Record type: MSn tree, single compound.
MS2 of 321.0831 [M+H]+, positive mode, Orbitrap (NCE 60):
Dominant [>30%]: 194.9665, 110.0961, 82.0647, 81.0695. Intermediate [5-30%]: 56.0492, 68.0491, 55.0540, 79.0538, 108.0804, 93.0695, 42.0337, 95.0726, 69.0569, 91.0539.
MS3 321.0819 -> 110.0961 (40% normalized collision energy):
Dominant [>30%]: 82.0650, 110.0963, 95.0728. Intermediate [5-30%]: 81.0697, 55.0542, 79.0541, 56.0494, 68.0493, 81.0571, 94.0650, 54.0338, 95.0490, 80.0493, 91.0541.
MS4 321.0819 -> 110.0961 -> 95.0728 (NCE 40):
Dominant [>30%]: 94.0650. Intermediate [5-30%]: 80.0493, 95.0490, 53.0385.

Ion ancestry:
C16H18ClN2OS+ -(C9H6ClNOS)-> C7H12N+ -(CH3)-> C6H9N+
Q: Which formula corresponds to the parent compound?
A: C16H17ClN2OS
Q: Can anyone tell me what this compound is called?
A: Encenicline
Q: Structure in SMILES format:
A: O=C(NC1CN2CCC1CC2)c1cc2cccc(Cl)c2s1
